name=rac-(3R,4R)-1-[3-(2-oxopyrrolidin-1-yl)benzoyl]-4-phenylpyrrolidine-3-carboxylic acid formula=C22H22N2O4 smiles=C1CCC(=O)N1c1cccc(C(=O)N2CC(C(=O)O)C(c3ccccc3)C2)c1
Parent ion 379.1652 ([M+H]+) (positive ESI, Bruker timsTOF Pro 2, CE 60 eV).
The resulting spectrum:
LARGE, >30%	160.0766
MEDIUM, 5-30%	104.0505 115.0551 117.0580 117.0707 132.0451 132.0814 188.0714
SMALL, <5%	91.0553 105.0707 130.0665 131.0735
Collision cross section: 192.9
